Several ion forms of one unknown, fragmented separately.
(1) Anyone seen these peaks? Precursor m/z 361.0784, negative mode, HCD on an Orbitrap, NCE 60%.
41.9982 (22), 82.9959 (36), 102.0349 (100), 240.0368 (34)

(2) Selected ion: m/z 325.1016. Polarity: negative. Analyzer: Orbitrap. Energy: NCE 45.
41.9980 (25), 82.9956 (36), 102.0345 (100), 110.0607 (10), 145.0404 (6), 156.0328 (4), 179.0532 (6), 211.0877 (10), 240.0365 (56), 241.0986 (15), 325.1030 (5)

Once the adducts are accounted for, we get 326.1090 from 361.0784 as [M+Cl]-; 326.1089 from 325.1016 as [M-H]-.
Question: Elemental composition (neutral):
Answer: C18H18N2O2S
Question: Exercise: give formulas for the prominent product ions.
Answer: from the [M+Cl]- precursor, 240.0368 C13H8N2OS-, 102.0349 C7H4N-, 82.9959 C4H3S-, 41.9982 CNO-
Question: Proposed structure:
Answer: N#Cc1cccc(C(=O)NC(c2cccs2)C2CCOCC2)c1
